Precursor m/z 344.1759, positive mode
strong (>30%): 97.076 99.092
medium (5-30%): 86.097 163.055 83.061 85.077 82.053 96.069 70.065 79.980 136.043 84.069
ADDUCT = [M+H]+
FORMULA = C14H25N5O3S
PRECURSOR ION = C14H26N5O3S+
SMILES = CCN(CC)S(=O)(=O)N1CCN(Cc2noc(C3CC3)n2)CC1
INSTRUMENT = Bruker timsTOF Pro 2
COLLISION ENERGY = 60 eV
CCS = 181.1
